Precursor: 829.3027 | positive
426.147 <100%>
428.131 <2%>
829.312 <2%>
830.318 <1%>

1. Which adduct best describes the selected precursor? [2M+Na]+
2. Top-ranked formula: C20H25N3O4S
3. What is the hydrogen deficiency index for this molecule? 10
4. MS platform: Bruker timsTOF Pro 2
5. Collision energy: 20/40/60 eV combined
6. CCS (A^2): 264.8
